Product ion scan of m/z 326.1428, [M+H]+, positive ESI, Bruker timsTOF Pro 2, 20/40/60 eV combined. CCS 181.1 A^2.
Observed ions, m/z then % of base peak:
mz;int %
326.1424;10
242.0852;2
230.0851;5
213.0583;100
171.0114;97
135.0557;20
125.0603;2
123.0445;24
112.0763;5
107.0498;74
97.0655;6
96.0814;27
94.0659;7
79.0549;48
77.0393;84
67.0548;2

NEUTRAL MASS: 325.1348
PRECURSOR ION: C16H24NO4S+
FRAGMENTS: 213.0583 C10H13O3S+, 171.0114 C7H7O3S+, 77.0393 C6H5+
DIAGNOSTIC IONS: 77.0393 = phenyl
FORMULA: C16H23NO4S
RDBE: 6
GROUPS: alcohol, sulfonamide, benzene ring, piperidine, pyrrolidine
SMILES: Cc1cc(S(=O)(=O)N2CC3C(CO)C3C2)ccc1OC(C)C
